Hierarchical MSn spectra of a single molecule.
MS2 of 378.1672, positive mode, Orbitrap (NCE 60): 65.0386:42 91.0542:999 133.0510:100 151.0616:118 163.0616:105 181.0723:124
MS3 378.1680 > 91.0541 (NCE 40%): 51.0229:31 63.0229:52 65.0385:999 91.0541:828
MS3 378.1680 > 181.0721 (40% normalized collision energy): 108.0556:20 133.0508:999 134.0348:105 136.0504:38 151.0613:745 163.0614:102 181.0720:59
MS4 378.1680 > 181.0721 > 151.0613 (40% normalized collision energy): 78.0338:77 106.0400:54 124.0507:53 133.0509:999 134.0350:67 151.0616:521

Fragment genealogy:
C19H20N7O2+ -(C12H13N7O2)-> C7H7+
Q: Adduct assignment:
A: [M+H]+
Q: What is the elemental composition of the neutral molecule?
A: C19H19N7O2
Q: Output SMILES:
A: Cc1cc(NC(=O)Cn2cnc3c(cnn3C)c2=O)n(Cc2ccccc2)n1
